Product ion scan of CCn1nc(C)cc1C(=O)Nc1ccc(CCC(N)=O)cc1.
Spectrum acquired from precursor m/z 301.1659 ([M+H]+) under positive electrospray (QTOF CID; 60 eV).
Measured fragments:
{"mz": [109.0401, 137.0714, 106.0657, 83.0611, 103.0542], "I": [1000, 86, 82, 44, 29]}
CCS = 164.1
